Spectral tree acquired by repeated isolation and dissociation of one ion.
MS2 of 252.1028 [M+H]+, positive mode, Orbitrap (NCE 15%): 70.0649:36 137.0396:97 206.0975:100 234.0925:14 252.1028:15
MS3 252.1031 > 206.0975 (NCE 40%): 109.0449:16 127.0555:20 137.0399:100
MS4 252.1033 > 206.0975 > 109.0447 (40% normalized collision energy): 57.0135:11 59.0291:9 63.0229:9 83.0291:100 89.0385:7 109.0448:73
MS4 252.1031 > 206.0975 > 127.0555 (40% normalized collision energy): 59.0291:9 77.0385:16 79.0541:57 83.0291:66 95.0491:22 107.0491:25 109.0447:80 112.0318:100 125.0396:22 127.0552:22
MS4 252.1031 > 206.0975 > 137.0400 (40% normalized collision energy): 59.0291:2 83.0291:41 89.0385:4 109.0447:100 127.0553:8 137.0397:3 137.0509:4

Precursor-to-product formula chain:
C13H15FNO3+ -(CH2O2)-> C12H13FNO+ -(C5H7NO)-> C7H6F+
C13H15FNO3+ -(CH2O2)-> C12H13FNO+ -(C4H7N)-> C8H6FO+
Proposed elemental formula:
C13H14FNO3
Q: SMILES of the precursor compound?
Cc1cc(F)cc(C(=O)NC2(C(=O)O)CCC2)c1
